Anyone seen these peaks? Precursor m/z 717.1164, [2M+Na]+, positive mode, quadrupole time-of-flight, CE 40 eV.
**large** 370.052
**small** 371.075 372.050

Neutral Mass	347.0639
Formula	C14H15F2NO5S
